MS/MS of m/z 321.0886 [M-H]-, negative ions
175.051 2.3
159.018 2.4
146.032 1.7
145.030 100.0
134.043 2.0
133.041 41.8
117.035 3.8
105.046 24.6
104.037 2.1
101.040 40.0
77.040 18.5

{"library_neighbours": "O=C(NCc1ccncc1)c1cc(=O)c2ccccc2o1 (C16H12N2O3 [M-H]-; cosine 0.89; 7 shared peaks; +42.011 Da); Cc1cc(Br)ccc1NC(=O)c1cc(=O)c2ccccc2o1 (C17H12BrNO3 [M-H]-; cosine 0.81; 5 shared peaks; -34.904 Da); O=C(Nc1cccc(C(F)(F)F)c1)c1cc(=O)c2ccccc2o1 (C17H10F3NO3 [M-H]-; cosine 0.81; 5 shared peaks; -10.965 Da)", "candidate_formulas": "C18H14N2O4 (+1.6 ppm), C15H18ClF3O2 (+3.5 ppm), C8H16Cl2N10 (+6.9 ppm), C12H22ClF3O2S (-6.9 ppm); 71 CHNOPSFCl formulas within 10 ppm", "formula": "C18H14N2O4", "precursor_ion": "C18H13N2O4-", "fragments": "145.030 C9H5O2-; 133.041 C7H5N2O-; 117.035 C8H5O-; 105.046 C6H5N2-; 101.040 C8H5-; 77.040 C6H5-", "groups": "amide; benzene ring", "smiles": "CC(=O)Nc1ccc(NC(=O)c2cc(=O)c3ccccc3o2)cc1", "instrument": "Bruker timsTOF Pro 2", "collision_energy": "60 eV", "ccs": "182.2"}
